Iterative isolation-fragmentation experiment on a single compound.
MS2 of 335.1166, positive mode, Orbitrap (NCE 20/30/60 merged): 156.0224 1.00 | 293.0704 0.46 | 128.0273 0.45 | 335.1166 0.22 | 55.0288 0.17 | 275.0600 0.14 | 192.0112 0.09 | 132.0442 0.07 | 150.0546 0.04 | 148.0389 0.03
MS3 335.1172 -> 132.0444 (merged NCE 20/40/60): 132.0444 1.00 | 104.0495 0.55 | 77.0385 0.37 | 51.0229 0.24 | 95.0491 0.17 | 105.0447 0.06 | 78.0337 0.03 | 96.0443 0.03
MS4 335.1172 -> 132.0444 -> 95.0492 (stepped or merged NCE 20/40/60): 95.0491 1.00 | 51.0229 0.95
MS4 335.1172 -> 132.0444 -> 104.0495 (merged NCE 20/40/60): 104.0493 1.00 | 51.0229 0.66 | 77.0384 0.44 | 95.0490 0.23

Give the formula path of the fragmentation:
C15H19N4O3S+ -(C7H13N3O2S)-> C8H6NO+ -(CO)-> C7H6N+
1. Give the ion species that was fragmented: [M+H]+
2. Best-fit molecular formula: C15H18N4O3S
3. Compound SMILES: CC(C)OC(=O)c1cccc(NC(=O)CSc2nncn2C)c1
